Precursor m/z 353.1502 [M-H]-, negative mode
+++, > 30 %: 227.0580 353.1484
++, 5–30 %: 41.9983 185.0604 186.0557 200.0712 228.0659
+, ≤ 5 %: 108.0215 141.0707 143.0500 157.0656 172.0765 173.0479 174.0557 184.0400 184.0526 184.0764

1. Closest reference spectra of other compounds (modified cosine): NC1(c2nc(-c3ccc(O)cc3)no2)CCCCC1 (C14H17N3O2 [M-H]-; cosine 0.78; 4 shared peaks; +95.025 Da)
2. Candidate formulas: C12H26N4O6S (+0.5 ppm), C20H22N2O4 (-1.4 ppm), C19H25F2O2P (+4.1 ppm), C14H28Cl2N4O2 (-4.1 ppm); 32 CHNOPSFCl formulas within 5 ppm
3. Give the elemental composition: C20H22N2O4
4. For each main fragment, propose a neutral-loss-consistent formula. 228.0659 C13H10NO3-; 227.0580 C13H9NO3-; 200.0712 C12H10NO2-; 185.0604 C12H9O2-; 41.9983 CNO-
5. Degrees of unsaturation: 11
6. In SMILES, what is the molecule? NC(=O)c1cccc(-c2cc(OC(=O)NC3CCCCC3)ccc2O)c1
7. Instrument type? Orbitrap ID-X, MSn scans merged into one pseudo-MS2
8. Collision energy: NCE 20/30/40/45/60 merged
